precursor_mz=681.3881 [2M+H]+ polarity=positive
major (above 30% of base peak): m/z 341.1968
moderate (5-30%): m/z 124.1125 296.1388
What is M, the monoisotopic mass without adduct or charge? 340.1899. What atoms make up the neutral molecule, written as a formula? C19H24N4O2. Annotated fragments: 341.1968 C19H25N4O2+; 296.1388 C17H18N3O2+; 124.1125 C8H14N+. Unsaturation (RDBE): 10. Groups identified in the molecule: amide, tertiary amine, benzene ring, piperidine. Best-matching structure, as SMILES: CN(C)C(=O)c1cccc(-c2noc(C34CCCN(CCC3)C4)n2)c1. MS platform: Bruker timsTOF Pro 2. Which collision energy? 60 eV. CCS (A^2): 261.4.
